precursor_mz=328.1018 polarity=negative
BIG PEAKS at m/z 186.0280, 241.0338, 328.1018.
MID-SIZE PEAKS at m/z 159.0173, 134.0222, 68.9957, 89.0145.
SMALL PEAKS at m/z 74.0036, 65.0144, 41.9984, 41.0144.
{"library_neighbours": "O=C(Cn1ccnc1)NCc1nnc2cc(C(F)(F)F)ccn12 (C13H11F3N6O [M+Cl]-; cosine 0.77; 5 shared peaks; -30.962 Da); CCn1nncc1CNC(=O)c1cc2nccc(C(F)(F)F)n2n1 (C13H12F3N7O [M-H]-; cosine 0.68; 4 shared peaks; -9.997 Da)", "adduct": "[M-H]-", "neutral_mass": "329.1100", "formula": "C13H14F3N5O2", "fragments": "241.0338 C9H4F3N4O-, 186.0280 C7H3F3N3-, 68.9957 CF3-", "neutral_losses": "C4H9NO (morpholine) to 241.0338", "smiles": "O=C(NCc1nnc2cc(C(F)(F)F)ccn12)N1CCOCC1", "instrument": "Orbitrap ID-X, MSn scans merged into one pseudo-MS2", "collision_energy": "stepped or merged NCE 20/30/40/60"}
